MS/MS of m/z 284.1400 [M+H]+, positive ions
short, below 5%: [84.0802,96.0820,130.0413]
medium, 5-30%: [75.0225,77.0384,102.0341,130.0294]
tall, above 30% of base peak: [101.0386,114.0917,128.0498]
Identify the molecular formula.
C16H17N3O2
Can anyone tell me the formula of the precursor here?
C16H18N3O2+
What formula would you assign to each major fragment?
128.0498 C9H6N+, 114.0917 C6H12NO+, 102.0341 C7H4N+, 77.0384 C6H5+, 75.0225 C6H3+
Moieties:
tertiary amine; nitrile; benzene ring; morpholine
What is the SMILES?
CC1COCCN1Cc1ncc(-c2ccc(C#N)cc2)o1
Which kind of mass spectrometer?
Bruker timsTOF Pro 2
Energy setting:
60 eV
Collision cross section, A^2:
173.8
